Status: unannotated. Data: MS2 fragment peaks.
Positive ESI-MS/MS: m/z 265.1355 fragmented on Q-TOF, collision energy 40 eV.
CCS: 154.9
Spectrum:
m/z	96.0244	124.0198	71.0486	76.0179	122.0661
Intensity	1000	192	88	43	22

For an [M+H-H2O]+ ion, the uncharged species has mass 265.1355 + 17.0033 = 282.1388 Da.
10 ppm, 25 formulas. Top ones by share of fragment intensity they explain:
C7H19FN8OS +0.5 ppm, 95%
C14H19FN2O3 +2.9 ppm, 98%
C7H16F2N8O2 +8.4 ppm, 83%
Highest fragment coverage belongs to C14H19FN2O3, which deviates by +2.9 ppm and has RDBE 6.
Interpreting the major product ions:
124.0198 C6H3FNO+, loss of C8H15NO
96.0244 C5H3FN+, loss of C9H15NO2
76.0179 C5H2N+, loss of C9H16FNO2
71.0486 C4H7O+, loss of C10H11FN2O
Annotated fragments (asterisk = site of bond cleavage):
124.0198 *C(=O)c1ccc(F)cn1
96.0244 *c1ccc(F)cn1
76.0179 *c1ccc(*)nc1
With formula C14H19FN2O3, the structure that explains the spectrum is COCC1CN(C(=O)c2ccc(F)cn2)CC(C)(C)O1.
